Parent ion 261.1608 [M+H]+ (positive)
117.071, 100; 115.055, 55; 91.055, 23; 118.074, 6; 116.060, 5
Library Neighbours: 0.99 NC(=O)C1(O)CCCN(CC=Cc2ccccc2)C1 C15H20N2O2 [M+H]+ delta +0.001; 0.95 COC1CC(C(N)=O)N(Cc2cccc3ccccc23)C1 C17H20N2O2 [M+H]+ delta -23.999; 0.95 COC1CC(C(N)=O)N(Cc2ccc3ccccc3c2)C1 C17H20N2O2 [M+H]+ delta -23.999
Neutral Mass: 260.1525
Formula: C15H20N2O2
Smiles: CC1OCCN(CC=Cc2ccccc2)C1C(N)=O
Instrument: Bruker timsTOF Pro 2
Collision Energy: 40 eV
Ccs: 164.3
